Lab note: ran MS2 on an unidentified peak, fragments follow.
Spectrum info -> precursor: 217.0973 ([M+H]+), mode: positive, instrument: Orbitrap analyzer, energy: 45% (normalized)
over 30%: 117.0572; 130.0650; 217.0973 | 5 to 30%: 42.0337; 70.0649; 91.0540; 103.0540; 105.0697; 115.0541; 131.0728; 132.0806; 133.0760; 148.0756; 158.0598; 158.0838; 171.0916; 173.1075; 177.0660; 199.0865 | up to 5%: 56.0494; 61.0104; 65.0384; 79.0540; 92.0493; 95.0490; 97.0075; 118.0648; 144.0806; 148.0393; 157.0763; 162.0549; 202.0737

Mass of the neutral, [M+H]+ basis: 217.0973 - 1.0073 = 216.0900 Da
5 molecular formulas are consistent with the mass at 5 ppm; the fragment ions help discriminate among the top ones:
C12H12N2O2 +0.7 ppm, 99%
C9H13FN2O3 -4.6 ppm, 17%
C7H13ClN6 +4.6 ppm, 13%
Note: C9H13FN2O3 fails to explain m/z 171.0916, but C12H12N2O2 accounts for it as C11H11N2+.
Most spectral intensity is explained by C12H12N2O2; it sits at +0.7 ppm with RDBE 8.
Reading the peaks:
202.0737 C11H10N2O2+, loss of a methyl radical (CH3)
199.0865 C12H11N2O+, loss of water (H2O)
173.1075 C11H13N2+, loss of carbon dioxide (CO2)
171.0916 C11H11N2+, loss of formic acid (or H2O + CO) (CH2O2)
158.0838 C10H10N2+, loss of C2H3O2
Substructure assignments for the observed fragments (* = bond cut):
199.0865 *C(=O)c1ccc(-n2nc(C)cc2C)cc1
173.1075 *c1ccc(-n2nc(C)cc2C)cc1
171.0916 *c1ccc(-n2nc(C)cc2C)cc1
So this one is 4-(3,5-dimethyl-1H-pyrazol-1-yl)benzoic acid, C12H12N2O2, with SMILES Cc1cc(C)n(-c2ccc(C(=O)O)cc2)n1.
